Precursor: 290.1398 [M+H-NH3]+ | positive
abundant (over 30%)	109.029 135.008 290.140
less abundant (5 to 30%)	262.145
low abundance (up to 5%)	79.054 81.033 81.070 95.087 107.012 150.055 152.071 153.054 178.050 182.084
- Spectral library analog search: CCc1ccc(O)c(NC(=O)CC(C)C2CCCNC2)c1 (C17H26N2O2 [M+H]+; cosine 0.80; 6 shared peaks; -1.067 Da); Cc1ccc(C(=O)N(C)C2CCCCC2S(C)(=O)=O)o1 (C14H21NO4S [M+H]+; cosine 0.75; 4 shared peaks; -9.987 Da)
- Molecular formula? C16H22N2O4
- Exercise: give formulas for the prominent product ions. 262.145 C15H20NO3+, 135.008 C7H3O3+, 109.029 C6H5O2+
- Identify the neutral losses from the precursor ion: CO (carbon monoxide) to 262.145
- SMILES: NC(=O)Cc1occc1C(=O)N1CCOCC(C2CCC2)C1
- What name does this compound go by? 2-[3-(6-cyclobutyl-1,4-oxazepane-4-carbonyl)furan-2-yl]acetamide
- Which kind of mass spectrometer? Bruker timsTOF Pro 2
- Energy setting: stepped 20/40/60 eV
- Collision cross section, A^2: 163.3
